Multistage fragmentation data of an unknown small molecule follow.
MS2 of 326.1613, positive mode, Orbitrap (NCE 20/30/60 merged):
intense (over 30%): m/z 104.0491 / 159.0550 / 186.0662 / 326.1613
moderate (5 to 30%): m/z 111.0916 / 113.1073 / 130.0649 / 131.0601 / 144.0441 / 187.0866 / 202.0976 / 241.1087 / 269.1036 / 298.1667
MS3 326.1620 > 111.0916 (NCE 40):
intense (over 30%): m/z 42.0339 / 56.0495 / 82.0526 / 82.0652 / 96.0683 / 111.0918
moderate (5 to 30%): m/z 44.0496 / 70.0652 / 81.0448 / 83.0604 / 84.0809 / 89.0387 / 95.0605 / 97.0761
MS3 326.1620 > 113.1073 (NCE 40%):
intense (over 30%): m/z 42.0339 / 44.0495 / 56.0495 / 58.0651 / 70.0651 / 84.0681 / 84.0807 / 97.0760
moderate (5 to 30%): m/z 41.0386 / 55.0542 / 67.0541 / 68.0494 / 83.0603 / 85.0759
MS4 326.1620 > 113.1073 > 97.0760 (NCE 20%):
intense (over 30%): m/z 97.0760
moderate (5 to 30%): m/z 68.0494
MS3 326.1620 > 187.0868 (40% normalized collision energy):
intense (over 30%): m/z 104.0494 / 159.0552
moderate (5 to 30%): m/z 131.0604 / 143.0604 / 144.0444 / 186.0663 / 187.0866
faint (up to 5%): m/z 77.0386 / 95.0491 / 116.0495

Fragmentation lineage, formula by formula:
C17H20N5O2+ -(C11H9N3O2)-> C6H11N2+
C17H20N5O2+ -(C11H7N3O2)-> C6H13N2+ -(CH4)-> C5H9N2+
C17H20N5O2+ -(C6H9N3O)-> C11H11N2O+
adduct: [M+H]+
formula: C17H19N5O2
smiles: Cc1ccc(-n2cnnc2)c(C(=O)N2CCN(C3CC3)C(=O)C2)c1
